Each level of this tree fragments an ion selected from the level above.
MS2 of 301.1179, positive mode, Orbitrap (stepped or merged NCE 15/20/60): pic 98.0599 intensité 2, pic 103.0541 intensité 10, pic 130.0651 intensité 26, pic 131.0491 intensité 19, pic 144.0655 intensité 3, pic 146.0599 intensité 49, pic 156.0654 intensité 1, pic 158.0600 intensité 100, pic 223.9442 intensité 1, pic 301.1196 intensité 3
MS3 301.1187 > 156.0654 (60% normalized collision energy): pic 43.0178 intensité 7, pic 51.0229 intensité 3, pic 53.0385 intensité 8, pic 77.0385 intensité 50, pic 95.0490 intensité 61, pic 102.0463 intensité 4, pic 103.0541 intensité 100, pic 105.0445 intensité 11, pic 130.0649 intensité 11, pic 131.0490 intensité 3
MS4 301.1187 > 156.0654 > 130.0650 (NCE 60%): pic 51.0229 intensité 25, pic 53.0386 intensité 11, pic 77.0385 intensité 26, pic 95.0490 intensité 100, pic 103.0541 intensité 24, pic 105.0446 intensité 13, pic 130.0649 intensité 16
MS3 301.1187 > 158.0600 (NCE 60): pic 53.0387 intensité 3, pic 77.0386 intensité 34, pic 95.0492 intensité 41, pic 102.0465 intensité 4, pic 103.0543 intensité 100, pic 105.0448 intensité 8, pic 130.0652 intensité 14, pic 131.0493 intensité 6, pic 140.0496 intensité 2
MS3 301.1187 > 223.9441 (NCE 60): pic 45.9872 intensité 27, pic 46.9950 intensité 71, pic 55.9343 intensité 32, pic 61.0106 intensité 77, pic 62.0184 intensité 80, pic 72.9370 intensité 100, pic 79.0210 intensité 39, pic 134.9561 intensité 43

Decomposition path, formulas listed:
C16H17N2O4+ -(C9H7NO)-> C7H10NO3+
C16H17N2O4+ -(C6H9NO3)-> C10H8NO+
Which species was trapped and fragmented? [M+H]+. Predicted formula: C16H16N2O4. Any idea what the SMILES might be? O=C(O)C1CCC1C(=O)NCc1c[nH]c(=O)c2ccccc12. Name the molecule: rac-(1R,2R)-2-{[(1-oxo-1,2-dihydroisoquinolin-4-yl)methyl]carbamoyl}cyclobutane-1-carboxylic acid.
